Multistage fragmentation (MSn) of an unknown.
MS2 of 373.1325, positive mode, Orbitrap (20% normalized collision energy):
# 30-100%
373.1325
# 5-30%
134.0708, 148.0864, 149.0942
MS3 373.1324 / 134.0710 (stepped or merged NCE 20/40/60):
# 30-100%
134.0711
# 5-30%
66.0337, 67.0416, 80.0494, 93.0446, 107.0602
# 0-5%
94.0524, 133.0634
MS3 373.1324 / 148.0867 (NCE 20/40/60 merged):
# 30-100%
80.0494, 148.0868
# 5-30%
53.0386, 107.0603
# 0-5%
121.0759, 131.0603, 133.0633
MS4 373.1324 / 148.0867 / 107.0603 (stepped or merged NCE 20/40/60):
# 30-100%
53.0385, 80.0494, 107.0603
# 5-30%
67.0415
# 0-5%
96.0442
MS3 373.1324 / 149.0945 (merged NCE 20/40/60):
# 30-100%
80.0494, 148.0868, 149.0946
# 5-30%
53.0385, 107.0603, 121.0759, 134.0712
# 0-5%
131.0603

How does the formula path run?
C18H21N4O3S+, minus C11H13NO3S gives C7H8N3+
C18H21N4O3S+, minus C10H11NO3S gives C8H10N3+, minus C2H3N gives C6H7N2+
C18H21N4O3S+, minus C10H10NO3S gives C8H11N3+
adduct	[M+H]+
formula	C18H20N4O3S
smiles	Cc1ncc(NS(=O)(=O)c2ccc3c(c2)CCCC(=O)N3)c(C2CC2)n1
